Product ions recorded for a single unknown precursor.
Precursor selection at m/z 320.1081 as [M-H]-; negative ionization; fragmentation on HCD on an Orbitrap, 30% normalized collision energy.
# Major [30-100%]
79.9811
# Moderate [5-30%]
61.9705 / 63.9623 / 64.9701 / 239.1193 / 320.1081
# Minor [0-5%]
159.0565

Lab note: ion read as [M-H]-, so M = 320.1081 + 1.0073 = 321.1154 Da.
Note: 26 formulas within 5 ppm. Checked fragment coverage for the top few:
C7H21ClFN7O2S +1.2 ppm, 100%
C12H20FN3O4S -1.5 ppm, 99%
C15H19N3O3S +2.1 ppm, 100%
C11H23F3NO2PS +4.5 ppm, 100%
Result: C15H19N3O3S (+2.1 ppm, RDBE 8). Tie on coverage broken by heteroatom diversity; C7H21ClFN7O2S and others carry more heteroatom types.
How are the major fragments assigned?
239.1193 C15H15N2O-, loss of H3NO2S
79.9811 H2NO2S-, loss of C15H16N2O
64.9701 HO2S-, loss of C15H17N3O
63.9623 O2S-, loss of C15H18N3O
61.9705 NOS-, loss of C15H18N2O2
Annotation: NS(=O)(=O)CC1CCCN(C(=O)c2cc3ccccc3[nH]2)C1, C15H19N3O3S
